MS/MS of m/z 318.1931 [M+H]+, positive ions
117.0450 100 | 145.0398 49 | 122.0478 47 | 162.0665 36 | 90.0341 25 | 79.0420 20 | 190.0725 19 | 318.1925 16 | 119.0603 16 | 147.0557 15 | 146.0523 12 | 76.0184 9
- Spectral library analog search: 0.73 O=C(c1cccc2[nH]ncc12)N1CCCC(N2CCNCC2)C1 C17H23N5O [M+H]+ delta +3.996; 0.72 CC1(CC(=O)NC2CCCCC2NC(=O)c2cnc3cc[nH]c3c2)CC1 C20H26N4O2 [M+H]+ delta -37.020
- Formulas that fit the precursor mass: C11H26F3N5S (-0.9 ppm), C16H23N5O2 (+2.0 ppm), C11H23F4N5O (+6.1 ppm); 15 CHNOPSFCl formulas within 10 ppm
- Empirical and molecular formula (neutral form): C16H23N5O2
- Write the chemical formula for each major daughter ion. 190.0725 C8H8N5O+; 147.0557 C8H7N2O+; 145.0398 C8H5N2O+; 119.0603 C7H7N2+; 117.0450 C7H5N2+; 90.0341 C6H4N+; 79.0420 C5H5N+; 76.0184 C5H2N+
- Suggested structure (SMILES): CC(C)(C)CCC(CO)NC(=O)c1cncc(-n2ccnn2)c1
- Instrument: Bruker timsTOF Pro 2
- Collision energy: 40 eV
- CCS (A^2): 183.5
